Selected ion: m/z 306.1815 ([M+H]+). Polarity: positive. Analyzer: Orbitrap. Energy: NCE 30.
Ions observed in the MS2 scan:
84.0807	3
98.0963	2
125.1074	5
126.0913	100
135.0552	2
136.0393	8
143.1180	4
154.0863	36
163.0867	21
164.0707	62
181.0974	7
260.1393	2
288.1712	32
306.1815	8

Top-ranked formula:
C16H23N3O3
Best-matching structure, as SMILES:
CCOc1cccc(CC(=O)NC2CCC(=O)NC2(C)C)n1
